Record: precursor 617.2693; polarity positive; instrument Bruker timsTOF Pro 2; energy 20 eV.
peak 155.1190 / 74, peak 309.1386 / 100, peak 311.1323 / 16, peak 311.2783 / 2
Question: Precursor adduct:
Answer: [2M+H]+
Question: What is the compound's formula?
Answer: C14H20N4O2S
Question: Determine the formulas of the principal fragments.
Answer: 155.1190 C8H15N2O+
Question: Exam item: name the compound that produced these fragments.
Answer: 1-[(1-cyclopropyl-5-oxopyrrolidin-3-yl)methyl]-3-(4,5-dimethyl-1,3-thiazol-2-yl)urea
Question: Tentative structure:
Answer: C1C(CNC(=O)Nc2nc(C)c(C)s2)CC(=O)N1C1CC1
